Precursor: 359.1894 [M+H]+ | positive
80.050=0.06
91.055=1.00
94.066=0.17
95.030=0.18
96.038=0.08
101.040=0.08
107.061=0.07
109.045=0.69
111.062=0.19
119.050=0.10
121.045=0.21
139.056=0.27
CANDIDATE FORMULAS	C16H24F2N4O3 (+1.3 ppm), C17H33Cl2FO2 (-5.7 ppm), C16H27ClF4N2 (+6.2 ppm); 59 CHNOPSFCl formulas within 10 ppm
FORMULA	C16H24F2N4O3
SMILES	COC1CN(C(=O)C(F)(F)C2(O)CCCCC2)CC1c1cn(C)nn1
INSTRUMENT	Bruker timsTOF Pro 2
COLLISION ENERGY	60 eV
CCS	179.8
